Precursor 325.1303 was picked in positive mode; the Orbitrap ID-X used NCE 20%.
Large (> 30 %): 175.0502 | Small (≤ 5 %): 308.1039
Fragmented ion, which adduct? [M+H]+. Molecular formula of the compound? C17H16N4O3. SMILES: Cn1cc(C(=O)NCc2ccc(C(N)=O)cc2)c(-c2ccoc2)n1. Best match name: N-[(4-carbamoylphenyl)methyl]-3-(furan-3-yl)-1-methyl-1H-pyrazole-4-carboxamide.
